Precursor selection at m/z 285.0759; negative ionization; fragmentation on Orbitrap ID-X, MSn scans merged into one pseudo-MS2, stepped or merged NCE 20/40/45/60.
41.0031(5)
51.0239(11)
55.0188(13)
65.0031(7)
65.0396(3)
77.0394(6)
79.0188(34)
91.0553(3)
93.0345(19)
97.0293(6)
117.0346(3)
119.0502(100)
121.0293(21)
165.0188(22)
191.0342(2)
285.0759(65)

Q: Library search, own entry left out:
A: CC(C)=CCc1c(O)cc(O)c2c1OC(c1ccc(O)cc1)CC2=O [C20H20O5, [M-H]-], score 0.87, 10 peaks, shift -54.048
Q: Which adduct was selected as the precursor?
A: [M-H]-
Q: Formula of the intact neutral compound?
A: C16H14O5
Q: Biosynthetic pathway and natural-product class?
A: Shikimates and Phenylpropanoids; Flavonoids
Q: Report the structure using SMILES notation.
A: Cc1c(O)cc2c(c1O)C(=O)CC(c1ccc(O)cc1)O2
Q: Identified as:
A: Poriol
Q: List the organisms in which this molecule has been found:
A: Pinus morrisonicola
